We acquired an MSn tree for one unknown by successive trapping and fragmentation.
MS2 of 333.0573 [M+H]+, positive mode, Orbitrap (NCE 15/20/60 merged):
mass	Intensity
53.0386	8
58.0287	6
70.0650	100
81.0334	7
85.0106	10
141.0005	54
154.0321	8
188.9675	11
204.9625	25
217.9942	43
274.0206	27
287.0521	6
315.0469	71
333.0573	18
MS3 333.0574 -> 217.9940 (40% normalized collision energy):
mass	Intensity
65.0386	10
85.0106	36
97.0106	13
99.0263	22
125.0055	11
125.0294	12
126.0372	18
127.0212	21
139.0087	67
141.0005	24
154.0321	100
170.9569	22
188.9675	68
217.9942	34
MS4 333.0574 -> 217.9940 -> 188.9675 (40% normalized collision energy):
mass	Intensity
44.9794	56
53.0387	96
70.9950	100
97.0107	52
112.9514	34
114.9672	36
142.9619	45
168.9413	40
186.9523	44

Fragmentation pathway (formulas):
C12H17N2O5S2+ -(C5H9NO2)-> C7H8NO3S2+ -(CH3N)-> C6H5O3S2+
{"formula": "C12H16N2O5S2", "smiles": "CNC(=O)C1CCCN1S(=O)(=O)c1c(C)csc1C(=O)O"}
